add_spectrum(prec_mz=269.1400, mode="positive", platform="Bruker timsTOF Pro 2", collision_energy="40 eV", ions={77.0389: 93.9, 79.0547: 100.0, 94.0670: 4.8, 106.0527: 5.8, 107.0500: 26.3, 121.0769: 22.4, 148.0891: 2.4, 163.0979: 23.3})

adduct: [M+H-NH3]+
formula: C15H19N5O
smiles: CN(C)c1ccc(-c2noc(C3CC(N)C4CC34)n2)nc1
name: rac-6-{5-[(1R,2R,4S,5S)-4-aminobicyclo[3.1.0]hexan-2-yl]-1,2,4-oxadiazol-3-yl}-N,N-dimethylpyridin-3-amine
